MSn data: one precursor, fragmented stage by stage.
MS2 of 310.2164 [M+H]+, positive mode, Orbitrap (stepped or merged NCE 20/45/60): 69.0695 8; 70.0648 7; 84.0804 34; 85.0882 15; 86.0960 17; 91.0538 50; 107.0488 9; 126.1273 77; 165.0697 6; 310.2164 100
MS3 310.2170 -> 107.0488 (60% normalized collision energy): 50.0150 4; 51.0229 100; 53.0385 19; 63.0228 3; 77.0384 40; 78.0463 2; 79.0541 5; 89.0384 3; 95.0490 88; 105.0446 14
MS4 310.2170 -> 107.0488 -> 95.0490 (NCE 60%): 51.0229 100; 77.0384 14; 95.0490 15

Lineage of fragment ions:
C21H28NO+ -(C14H21N)-> C7H7O+ -(C)-> C6H7O+
1. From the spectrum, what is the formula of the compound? C21H27NO
2. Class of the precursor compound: Benzene and substituted derivatives / Diphenylmethanes
3. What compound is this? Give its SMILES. C1CCN(C(C)COc2ccccc2Cc2ccccc2)CC1
4. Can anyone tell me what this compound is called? Benproperine
